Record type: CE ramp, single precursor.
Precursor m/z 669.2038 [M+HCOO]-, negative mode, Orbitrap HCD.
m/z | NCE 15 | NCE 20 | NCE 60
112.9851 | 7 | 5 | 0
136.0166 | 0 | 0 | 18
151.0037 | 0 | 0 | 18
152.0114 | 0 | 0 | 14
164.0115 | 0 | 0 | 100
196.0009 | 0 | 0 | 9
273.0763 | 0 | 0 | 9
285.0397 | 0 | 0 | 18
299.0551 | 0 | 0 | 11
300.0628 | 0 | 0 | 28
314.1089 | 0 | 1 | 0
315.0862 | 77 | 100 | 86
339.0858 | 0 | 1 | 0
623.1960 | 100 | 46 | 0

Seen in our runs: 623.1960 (C29H35O15-) tops the low-energy scan, 164.0115 (C8H4O4-) tops the high-energy scan.
Fragments	623.1960 C29H35O15-, 315.0862 C17H15O6-, 300.0628 C16H12O6-, 299.0551 C16H11O6-, 285.0397 C15H9O6-, 164.0115 C8H4O4-, 152.0114 C7H4O4-, 136.0166 C7H4O3-
Formula	C29H36O15
Class	Flavonoids / Flavonoid glycosides
Smiles	COc1ccc(C=CC(=O)c2c(O)cc(OC3OC(COC4OC(C)C(O)C(O)C4O)C(O)C(O)C3O)cc2OC)cc1O
Name	Hesperidin methylchalcone
